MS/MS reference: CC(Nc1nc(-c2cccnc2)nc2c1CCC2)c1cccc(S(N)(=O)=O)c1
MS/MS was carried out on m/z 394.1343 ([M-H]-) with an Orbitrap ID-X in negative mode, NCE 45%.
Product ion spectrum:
61.9705 11% (NOS-)
79.9812 100% (H2NO2S-)
92.0508 3%
156.0128 28% (C6H6NO2S-)
175.0240 8%
182.0286 24% (C8H8NO2S-)
183.0365 24% (C8H9NO2S-)
184.0444 9% (C8H10NO2S-)
208.0765 5%
209.0840 32% (C12H9N4-)
210.0919 18%
211.0997 21% (C12H11N4-)
237.1155 20% (C14H13N4-)
242.0820 4%
299.1316 20% (C19H15N4-)
363.0941 37% (C19H15N4O2S-)
379.1124 5% (C19H17N5O2S-)
394.1364 15% (C20H20N5O2S-)
